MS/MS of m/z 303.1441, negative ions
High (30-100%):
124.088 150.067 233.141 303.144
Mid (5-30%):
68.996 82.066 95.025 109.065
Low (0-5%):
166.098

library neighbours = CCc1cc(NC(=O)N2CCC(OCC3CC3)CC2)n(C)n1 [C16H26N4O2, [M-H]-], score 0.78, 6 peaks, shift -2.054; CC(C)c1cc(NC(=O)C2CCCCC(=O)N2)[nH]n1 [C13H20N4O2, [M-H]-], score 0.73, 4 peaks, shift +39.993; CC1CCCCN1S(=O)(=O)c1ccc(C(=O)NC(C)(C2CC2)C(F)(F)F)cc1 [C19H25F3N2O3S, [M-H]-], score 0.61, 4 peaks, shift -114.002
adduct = [M-H]-
candidate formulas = C13H19F3N4O (+0.9 ppm), C11H16N10O (+1.7 ppm), C16H18F2N4 (+4.7 ppm), C8H22F2N6O2S (+6.8 ppm), C13H24F4OS (+9.8 ppm); 23 CHNOPSFCl formulas within 10 ppm
formula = C13H19F3N4O
precursor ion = C13H18F3N4O-
fragments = 233.141 C12H17N4O-, 150.067 C7H8N3O-, 124.088 C6H10N3-, 82.066 C5H8N-, 68.996 CF3-
groups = urea; pyrazole; trifluoromethyl
smiles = n1c(CC)c(NC(=O)NC(C)(C2CC2)C(F)(F)F)cn1C
instrument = Bruker timsTOF Pro 2
collision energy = stepped 20/40/60 eV
ccs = 170.7
